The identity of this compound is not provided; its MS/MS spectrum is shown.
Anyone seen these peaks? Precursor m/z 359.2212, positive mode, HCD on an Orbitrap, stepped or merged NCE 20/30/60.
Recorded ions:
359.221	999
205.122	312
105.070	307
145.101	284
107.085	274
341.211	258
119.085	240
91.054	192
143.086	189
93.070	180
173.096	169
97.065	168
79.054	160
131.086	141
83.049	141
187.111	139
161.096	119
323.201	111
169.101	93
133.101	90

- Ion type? [M+H]+
- What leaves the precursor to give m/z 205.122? C9H14O2
- What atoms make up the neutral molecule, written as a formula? C22H30O4
- What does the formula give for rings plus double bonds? 8
- Class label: Steroids and steroid derivatives / Androstane steroids
- Resolved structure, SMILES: CC12CCC(=O)C=C1C=CC1C2CCC2(C)C1CCC2(O)CCC(=O)O
- Known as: Canrenoic acid
